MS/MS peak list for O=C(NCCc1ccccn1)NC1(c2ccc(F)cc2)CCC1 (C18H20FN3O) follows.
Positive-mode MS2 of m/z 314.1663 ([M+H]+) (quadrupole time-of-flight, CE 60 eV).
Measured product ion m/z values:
Ion m/z,abundance,Annotation
75.023,4.2,C6H3+
77.038,2.7,C6H5+
78.034,20.6,C5H4N+
83.029,3.8,
93.057,3.1,C6H7N+
94.065,21.8,C6H8N+
101.039,27.3,C8H5+
106.065,100.0,C7H8N+
109.045,54.2,C7H6F+
121.045,44.5,C8H6F+
128.062,3.0,
129.045,2.9,C8H5N2+
129.070,2.8,C10H9+
133.045,3.1,C9H6F+
134.053,6.7,C9H7F+
149.074,5.6,
